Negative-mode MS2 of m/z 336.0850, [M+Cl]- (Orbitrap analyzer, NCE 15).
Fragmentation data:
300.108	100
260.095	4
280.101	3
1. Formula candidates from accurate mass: C7H20FN7OS2 (+0.4 ppm), C12H14F3N5O (+1.8 ppm), C12H22F3NS2 (+3.4 ppm), C14H23NO2S2 (-4.7 ppm); 16 CHNOPSFCl formulas within 5 ppm
2. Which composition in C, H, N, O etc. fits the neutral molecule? C12H14F3N5O
3. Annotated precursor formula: C12H14ClF3N5O-
4. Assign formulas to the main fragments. 300.108 C12H13F3N5O-, 280.101 C12H12F2N5O-, 260.095 C12H11FN5O-
5. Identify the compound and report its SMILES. Cc1nn(C)c(C)c1-c1cc(C(=O)NCC(F)(F)F)[nH]n1
